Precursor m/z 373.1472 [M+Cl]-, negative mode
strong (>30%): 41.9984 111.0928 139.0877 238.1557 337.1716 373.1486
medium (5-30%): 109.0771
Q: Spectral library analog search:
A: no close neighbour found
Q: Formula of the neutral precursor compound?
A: C16H26N4O2S
Q: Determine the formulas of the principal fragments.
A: 337.1716 C16H25N4O2S-, 238.1557 C12H20N3O2-, 139.0877 C7H11N2O-, 111.0928 C6H11N2-, 109.0771 C6H9N2-, 41.9984 CNO-
Q: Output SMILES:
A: CC(C)(C)NC(=O)N1CCC(CNC(=O)Nc2cccs2)CC1
Q: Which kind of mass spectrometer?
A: Orbitrap ID-X, MSn scans merged into one pseudo-MS2
Q: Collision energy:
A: merged NCE 20/30/40/60
